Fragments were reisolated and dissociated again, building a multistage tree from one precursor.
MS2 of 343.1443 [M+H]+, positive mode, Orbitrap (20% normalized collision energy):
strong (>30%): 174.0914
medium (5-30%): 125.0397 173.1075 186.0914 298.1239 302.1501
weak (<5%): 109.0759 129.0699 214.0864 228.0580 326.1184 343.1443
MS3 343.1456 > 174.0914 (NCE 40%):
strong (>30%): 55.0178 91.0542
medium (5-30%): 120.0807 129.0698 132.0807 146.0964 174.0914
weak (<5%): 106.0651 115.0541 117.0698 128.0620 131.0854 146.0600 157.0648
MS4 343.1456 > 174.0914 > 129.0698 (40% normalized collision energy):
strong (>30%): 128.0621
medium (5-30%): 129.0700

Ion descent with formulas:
C19H20FN2O3+ -(C8H8FNO2)-> C11H12NO+ -(CH3NO)-> C10H9+
Formula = C19H19FN2O3
Smiles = O=C(COc1ccc(F)cc1)NC1CCC(=O)NC1c1ccccc1
